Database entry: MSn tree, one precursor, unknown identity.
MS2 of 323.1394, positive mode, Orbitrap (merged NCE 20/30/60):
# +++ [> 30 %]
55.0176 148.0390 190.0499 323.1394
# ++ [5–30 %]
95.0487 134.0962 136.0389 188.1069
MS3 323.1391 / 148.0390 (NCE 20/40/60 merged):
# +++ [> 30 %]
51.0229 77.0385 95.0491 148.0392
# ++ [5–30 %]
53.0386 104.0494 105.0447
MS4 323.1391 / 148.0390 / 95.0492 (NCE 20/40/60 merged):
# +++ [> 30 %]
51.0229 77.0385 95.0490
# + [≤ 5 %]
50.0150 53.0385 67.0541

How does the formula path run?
C19H19N2O3+, minus C11H13NO gives C8H6NO2+
Q: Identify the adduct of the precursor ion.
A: [M+H]+
Q: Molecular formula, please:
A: C19H18N2O3
Q: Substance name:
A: 3-(3-(3,4-dihydroisoquinolin-2(1H)-yl)-3-oxopropyl)benzo[d]oxazol-2(3H)-one
Q: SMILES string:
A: O=C(CCn1c(=O)oc2ccccc21)N1CCc2ccccc2C1
